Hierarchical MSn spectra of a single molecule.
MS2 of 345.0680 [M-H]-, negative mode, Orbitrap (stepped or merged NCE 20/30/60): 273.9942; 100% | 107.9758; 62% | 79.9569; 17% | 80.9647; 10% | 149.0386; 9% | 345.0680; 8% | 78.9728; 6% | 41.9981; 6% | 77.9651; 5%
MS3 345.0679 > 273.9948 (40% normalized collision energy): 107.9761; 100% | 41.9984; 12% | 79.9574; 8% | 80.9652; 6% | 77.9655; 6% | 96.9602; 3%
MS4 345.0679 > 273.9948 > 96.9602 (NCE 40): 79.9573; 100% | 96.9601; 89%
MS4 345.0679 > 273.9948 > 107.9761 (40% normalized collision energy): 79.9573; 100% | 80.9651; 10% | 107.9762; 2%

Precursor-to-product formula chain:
C14H18ClN2O4S- -(C4H9N)-> C10H9ClNO4S-
1. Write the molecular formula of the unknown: C14H19ClN2O4S
2. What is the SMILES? O=C(O)C(CNS(=O)(=O)N1CCCC1)Cc1ccc(Cl)cc1
